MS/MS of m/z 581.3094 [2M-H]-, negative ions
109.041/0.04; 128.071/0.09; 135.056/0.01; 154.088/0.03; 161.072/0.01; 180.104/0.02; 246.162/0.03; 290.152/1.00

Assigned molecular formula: C15H21N3O3. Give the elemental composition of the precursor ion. C30H41N6O6-. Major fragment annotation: 290.152 C15H20N3O3-, 154.088 C8H12NO2-, 128.071 C6H10NO2-, 109.041 C5H5N2O-. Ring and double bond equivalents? 7. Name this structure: 2-[(cyclopropylmethyl)[3-(1H-pyrrole-2-amido)cyclobutyl]amino]acetic acid. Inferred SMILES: O=C(O)CN(CC1CC1)C1CC(NC(=O)c2ccc[nH]2)C1. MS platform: Bruker timsTOF Pro 2. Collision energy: 40 eV. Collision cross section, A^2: 233.4.
